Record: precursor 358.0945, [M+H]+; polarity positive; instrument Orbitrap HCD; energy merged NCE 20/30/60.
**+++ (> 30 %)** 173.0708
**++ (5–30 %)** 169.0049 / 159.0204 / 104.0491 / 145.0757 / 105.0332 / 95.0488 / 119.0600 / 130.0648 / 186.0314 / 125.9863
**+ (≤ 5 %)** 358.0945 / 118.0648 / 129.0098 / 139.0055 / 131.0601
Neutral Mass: 357.0880
Precursor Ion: C18H17ClN3O3+
Fragments: 173.0708 C10H9N2O+, 169.0049 C8H6ClO2+, 145.0757 C9H9N2+, 105.0332 C7H5O+, 104.0491 C7H6N+
Diagnostic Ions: 105.0332 = benzoyl
Formula: C18H16ClN3O3
Rdbe: 12
Groups: amide, methoxy, benzene ring, aryl chloride
Smiles: COc1cc(Cl)cc(C(=O)NCCc2nnc(-c3ccccc3)o2)c1
